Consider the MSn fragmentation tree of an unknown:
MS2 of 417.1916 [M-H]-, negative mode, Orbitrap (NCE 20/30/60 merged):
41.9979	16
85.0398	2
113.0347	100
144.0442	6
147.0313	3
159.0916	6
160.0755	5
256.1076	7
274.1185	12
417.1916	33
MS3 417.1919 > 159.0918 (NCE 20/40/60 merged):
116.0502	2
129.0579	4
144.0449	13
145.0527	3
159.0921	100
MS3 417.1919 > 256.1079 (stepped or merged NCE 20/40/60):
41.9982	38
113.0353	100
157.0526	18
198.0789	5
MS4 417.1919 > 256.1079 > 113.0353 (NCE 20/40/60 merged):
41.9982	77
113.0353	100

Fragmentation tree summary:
C24H25N4O3- -(C14H14N2O3)-> C10H11N2-
C24H25N4O3- -(C10H11NO)-> C14H14N3O2- -(C10H9N)-> C4H5N2O2-
1. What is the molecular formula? C24H26N4O3
2. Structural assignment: COc1ccc2c(c1)cc(C(=O)NC(C)C(=O)NCCc1c[nH]c3ccccc13)n2C
